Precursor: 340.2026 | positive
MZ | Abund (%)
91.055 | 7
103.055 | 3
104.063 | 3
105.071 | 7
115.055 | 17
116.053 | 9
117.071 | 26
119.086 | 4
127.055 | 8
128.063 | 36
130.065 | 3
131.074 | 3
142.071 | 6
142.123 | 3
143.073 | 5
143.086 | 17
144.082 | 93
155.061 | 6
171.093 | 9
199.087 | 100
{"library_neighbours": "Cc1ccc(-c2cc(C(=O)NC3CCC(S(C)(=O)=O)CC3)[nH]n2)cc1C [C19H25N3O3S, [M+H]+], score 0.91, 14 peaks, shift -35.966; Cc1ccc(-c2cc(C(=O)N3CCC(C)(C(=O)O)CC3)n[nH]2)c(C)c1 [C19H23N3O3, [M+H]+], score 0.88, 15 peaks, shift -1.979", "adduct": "[M+H]+", "formula": "C20H25N3O2", "fragments": "199.087 C12H11N2O+, 171.093 C11H11N2+, 155.061 C10H7N2+, 105.071 C8H9+, 91.055 C7H7+", "smiles": "Cc1ccc(-c2cc(C(=O)N3CCC4(CCCOC4)C3)[nH]n2)cc1C", "instrument": "Bruker timsTOF Pro 2", "collision_energy": "60 eV", "ccs": "190.1"}
